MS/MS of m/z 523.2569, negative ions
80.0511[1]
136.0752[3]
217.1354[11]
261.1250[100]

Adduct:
[2M-H]-
Candidate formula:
C14H18N2O3
Best-matching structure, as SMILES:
c1(C(=O)N2CCC3(CC2)CC3C(=O)O)cccn1C
MS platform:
Bruker timsTOF Pro 2
Collision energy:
40 eV
Collision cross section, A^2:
227.5
